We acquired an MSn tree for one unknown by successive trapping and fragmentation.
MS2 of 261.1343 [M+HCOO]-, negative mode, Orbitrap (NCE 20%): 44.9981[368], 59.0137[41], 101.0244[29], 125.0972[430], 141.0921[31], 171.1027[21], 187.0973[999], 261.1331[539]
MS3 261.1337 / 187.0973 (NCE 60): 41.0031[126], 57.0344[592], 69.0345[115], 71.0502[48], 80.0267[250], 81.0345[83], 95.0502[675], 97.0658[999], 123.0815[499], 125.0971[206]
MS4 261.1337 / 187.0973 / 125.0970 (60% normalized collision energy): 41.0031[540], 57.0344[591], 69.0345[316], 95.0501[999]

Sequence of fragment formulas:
C12H21O6-, minus C3H6O2 gives C9H15O4-, minus CH2O3 gives C8H13O-
1. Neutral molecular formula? C11H20O4
2. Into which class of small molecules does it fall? Lipids and lipid-like molecules > Fatty Acyls > Fatty alcohols
3. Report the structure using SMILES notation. CCCCCC(O)C1CC(CO)OC1=O
4. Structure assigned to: 3-(1-hydroxyhexyl)-5-(hydroxymethyl)oxolan-2-one
